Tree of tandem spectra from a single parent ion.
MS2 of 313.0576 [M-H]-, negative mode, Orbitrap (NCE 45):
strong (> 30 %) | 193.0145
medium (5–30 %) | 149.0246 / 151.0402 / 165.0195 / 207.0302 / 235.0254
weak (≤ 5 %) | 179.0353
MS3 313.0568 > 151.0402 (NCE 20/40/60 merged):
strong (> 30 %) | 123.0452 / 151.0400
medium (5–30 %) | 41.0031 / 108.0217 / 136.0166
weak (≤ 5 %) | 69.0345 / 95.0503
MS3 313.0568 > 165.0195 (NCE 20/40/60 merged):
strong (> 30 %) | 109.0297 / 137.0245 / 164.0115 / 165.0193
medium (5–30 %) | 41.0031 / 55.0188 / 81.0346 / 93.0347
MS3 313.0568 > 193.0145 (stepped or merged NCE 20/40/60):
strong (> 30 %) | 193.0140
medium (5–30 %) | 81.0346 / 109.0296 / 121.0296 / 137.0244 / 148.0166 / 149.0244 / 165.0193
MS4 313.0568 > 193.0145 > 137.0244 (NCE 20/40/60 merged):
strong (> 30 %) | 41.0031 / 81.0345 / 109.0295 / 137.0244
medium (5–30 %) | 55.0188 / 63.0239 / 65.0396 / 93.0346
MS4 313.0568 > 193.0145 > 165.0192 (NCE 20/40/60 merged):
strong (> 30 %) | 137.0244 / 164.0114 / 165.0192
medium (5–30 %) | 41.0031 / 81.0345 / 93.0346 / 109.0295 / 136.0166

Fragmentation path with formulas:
C13H13O9- -(C5H6O6)-> C8H7O3-
C13H13O9- -(C5H8O5)-> C8H5O4-
C13H13O9- -(C4H8O4)-> C9H5O5- -(C2O2)-> C7H5O3-
C13H13O9- -(C4H8O4)-> C9H5O5- -(CO)-> C8H5O4-
Question: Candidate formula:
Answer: C13H14O9
Question: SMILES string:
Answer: O=C1OC2C(OC(CO)C(O)C2O)c2c1cc(O)c(O)c2O
Question: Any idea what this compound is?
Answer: Norbergenin
